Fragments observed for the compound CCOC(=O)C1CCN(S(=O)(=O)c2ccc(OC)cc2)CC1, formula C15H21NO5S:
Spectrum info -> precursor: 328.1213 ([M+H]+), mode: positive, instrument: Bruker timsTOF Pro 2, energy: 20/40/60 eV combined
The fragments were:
(171.0112, 100) <C7H7O3S+>, (254.0848, 70) <C12H16NO3S+>, (77.0387, 64) <C6H5+>, (107.0493, 62) <C7H7O+>, (282.0794, 53) <C13H16NO4S+>, (92.0259, 40) <C6H4O+>, (123.0443, 38) <C7H7O2+>, (200.0380, 23) <C8H10NO3S+>
(328.1215, 20) <C15H22NO5S+>, (82.0652, 15) <C5H8N+>, (135.0555, 10), (156.1025, 7) <C8H14NO2+>, (173.0090, 6), (79.0541, 6) <C6H7+>, (256.0818, 6), (95.0493, 4) <C6H7O+>
CCS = 172.5
